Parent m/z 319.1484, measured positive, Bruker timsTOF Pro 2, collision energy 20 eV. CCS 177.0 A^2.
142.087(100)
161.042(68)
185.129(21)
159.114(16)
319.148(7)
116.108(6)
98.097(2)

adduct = [M+H]+
neutral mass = 318.1402
formula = C17H22N2O2S
rdbe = 8
smiles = CC(NC(=O)N1CCC(CO)CC1)c1csc2ccccc12
name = N-[1-(1-benzothiophen-3-yl)ethyl]-4-(hydroxymethyl)piperidine-1-carboxamide
